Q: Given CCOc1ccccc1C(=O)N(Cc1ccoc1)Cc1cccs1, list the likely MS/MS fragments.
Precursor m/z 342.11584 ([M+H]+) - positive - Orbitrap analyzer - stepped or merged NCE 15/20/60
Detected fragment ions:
# 5 to 30%
121.02817 [C7H5O2+] 121.06455 [C8H9O+] 131.04893 [C9H7O+] 177.03710 [C10H9OS+] 178.08661 [C10H12NO2+] 342.11718 [C19H20NO3S+]
# over 30%
97.01037 [C5H5S+] 149.05968 [C9H9O2+]
